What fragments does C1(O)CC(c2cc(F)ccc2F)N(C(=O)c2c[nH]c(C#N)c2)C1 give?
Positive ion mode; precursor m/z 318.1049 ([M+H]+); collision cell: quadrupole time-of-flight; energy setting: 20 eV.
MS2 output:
318.1057 100 C16H14F2N3O2+
182.0780 88 C10H10F2N+
119.0246 65
200.0889 17 C10H12F2NO+
178.0620 15 C8H8N3O2+
86.0607 12 C4H8NO+
300.0954 3 C16H12F2N3O+
160.0508 2 C8H6N3O+
165.0517 2 C10H7F2+
